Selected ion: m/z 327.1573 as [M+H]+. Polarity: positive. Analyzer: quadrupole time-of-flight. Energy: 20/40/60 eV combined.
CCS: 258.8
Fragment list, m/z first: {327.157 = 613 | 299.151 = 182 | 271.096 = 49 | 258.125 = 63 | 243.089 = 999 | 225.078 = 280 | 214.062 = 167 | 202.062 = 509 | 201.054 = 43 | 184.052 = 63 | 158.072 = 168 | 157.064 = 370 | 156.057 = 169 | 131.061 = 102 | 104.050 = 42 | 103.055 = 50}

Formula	C16H18N6O2
Smiles	CCC(C)n1ncc2c(C(=O)O)cc(C=Cc3cn(C)nn3)nc21
Name	1-(butan-2-yl)-6-[2-(1-methyl-1H-1,2,3-triazol-4-yl)ethenyl]-1H-pyrazolo[3,4-b]pyridine-4-carboxylic acid
